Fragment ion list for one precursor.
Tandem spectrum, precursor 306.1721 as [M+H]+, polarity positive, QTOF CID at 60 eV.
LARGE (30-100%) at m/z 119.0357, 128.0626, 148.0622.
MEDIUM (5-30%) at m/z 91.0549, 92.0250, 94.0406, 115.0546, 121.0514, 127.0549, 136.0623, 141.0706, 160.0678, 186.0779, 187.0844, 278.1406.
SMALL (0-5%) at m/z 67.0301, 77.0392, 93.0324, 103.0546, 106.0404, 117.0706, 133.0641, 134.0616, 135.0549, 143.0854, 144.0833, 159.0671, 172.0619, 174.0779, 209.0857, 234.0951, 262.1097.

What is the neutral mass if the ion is [M+H]+? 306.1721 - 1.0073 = 305.1648 Da.
Tolerance 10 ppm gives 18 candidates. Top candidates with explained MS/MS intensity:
C15H20FN5O -1.2 ppm, 93%
C18H19N5 +2.5 ppm, 95%
C17H24ClN3 -3.4 ppm, 38%
C17H23NO4 +6.9 ppm, 33%
C15H23N5S -8.5 ppm, 94%
Coverage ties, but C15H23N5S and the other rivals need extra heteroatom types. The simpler C18H19N5 is right (+2.5 ppm; RDBE 12).
Interpreting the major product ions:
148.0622 C6H6N5+, loss of C12H14
128.0626 C10H8+, loss of C8H12N5
127.0549 C10H7+, loss of C8H13N5
121.0514 C5H5N4+, loss of C13H15N
119.0357 C5H3N4+, loss of C13H17N
115.0546 C9H7+, loss of C9H13N5
91.0549 C7H7+, loss of C11H13N5; benzyl/tropylium
Matched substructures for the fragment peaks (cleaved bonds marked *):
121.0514 *c1ncnc2nc[nH]c12
119.0357 *c1ncnc2nc[nH]c12
91.0549 *C(*)c1ccccc1
The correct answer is 6-{8-phenyl-6-azaspiro[3.4]octan-6-yl}-7H-purine, C18H19N5, SMILES c1ccc(C2CN(c3ncnc4nc[nH]c34)CC23CCC3)cc1.
